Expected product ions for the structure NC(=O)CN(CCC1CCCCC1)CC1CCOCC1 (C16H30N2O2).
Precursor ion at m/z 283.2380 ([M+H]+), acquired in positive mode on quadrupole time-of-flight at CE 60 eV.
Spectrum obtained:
67.054	308
69.070	473
77.039	200
79.054	469
81.070	454
97.065	999
99.081	822
128.107	82
Ion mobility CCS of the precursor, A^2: 175.5
